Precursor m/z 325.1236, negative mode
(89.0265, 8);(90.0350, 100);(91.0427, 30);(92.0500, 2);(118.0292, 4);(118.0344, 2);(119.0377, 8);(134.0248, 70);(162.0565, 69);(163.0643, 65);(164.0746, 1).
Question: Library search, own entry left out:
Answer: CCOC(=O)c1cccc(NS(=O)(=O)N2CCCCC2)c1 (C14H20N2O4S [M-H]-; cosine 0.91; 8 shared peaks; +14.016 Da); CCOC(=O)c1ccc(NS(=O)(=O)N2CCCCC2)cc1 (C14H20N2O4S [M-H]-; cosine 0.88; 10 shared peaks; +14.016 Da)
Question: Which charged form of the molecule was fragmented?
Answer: [M-H]-
Question: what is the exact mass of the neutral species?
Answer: 326.1300
Question: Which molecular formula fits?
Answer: C15H22N2O4S
Question: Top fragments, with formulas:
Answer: 163.0643 C9H9NO2-, 162.0565 C9H8NO2-, 134.0248 C7H4NO2-, 91.0427 C6H5N-, 90.0350 C6H4N-
Question: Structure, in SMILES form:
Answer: CCOC(=O)c1ccc(NS(=O)(=O)N2CCCCCC2)cc1
Question: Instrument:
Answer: Bruker timsTOF Pro 2
Question: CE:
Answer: 60 eV
Question: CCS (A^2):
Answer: 180.2
